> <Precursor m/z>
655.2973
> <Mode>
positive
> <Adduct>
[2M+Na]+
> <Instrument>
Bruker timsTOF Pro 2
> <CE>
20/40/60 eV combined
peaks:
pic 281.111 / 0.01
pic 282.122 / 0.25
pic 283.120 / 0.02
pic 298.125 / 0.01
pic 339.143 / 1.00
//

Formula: C16H20N4O3
Fragments: 339.143 C16H20N4NaO3+
Rdbe: 9
Smiles: Cc1nonc1CNC(=O)N1CCC(CO)(c2ccccc2)C1
